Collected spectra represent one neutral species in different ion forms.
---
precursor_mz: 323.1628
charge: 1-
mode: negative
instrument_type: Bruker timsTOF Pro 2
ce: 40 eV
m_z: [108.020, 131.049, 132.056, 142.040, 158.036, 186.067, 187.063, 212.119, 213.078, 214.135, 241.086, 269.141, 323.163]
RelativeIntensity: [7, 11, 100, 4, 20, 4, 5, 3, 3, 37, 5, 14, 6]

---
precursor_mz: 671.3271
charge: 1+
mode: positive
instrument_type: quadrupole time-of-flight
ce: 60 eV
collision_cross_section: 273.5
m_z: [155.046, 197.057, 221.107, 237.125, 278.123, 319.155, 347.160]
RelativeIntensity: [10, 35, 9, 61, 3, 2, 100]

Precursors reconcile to 324.1701 from 323.1628 as [M-H]-; 324.1689 from 671.3271 as [2M+Na]+.
Formula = C17H20N6O
Fragments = from the [M-H]- precursor, 241.086 C11H9N6O-, 214.135 C13H16N3-, 158.036 C8H4N3O-, 132.056 C7H6N3-, 108.020 C4H2N3O-
Smiles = O=C(Cn1ccnn1)Nc1nc2ccccc2n1C1CCCCC1
Name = N-(1-cyclohexyl-1H-1,3-benzodiazol-2-yl)-2-(1H-1,2,3-triazol-1-yl)acetamide
